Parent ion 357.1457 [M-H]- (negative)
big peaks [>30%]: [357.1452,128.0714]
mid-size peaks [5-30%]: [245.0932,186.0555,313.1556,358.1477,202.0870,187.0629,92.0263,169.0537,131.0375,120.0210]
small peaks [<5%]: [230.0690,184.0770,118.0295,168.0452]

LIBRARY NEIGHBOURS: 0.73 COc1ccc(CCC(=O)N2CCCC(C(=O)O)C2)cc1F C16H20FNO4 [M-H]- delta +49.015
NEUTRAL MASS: 358.1529
CANDIDATE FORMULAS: C19H22N2O5 (+0.3 ppm), C12H25ClF2N6S (+3.3 ppm), C14H22F4N2O4 (+3.9 ppm), C13H31N2O3PS2 (+4.5 ppm); 76 CHNOPSFCl formulas within 10 ppm
FORMULA: C19H22N2O5
FRAGMENTS: 313.1556 C18H21N2O3-; 245.0932 C13H13N2O3-; 202.0870 C12H12NO2-; 186.0555 C11H8NO2-; 169.0537 C11H7NO-; 131.0375 C8H5NO-; 128.0714 C6H10NO2-; 92.0263 C6H4O-
NEUTRAL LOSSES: CO2 (carbon dioxide) to 313.1556
NAME: 1-{3-[5-(4-methoxyphenyl)-1,3-oxazol-2-yl]propanoyl}-3-methylpyrrolidine-3-carboxylic acid
SMILES: COc1ccc(-c2cnc(CCC(=O)N3CCC(C)(C(=O)O)C3)o2)cc1
INSTRUMENT: Bruker timsTOF Pro 2
COLLISION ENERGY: stepped 20/40/60 eV
CCS: 194.4
